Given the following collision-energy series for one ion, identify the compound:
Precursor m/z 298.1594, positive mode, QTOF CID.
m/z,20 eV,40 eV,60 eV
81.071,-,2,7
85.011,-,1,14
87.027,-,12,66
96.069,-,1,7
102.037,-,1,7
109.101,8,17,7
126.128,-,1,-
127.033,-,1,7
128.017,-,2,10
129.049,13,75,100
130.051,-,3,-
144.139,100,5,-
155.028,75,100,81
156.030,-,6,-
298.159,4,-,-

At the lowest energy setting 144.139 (C8H18NO+) is the base peak; at the highest, 129.049 (C5H9N2S+) is.
ADDUCT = [M+H]+
FORMULA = C14H23N3O2S
SMILES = Cc1nc(NC(=O)NCC2(CCO)CCCC2)sc1C
NAME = 3-(4,5-dimethyl-1,3-thiazol-2-yl)-1-{[1-(2-hydroxyethyl)cyclopentyl]methyl}urea
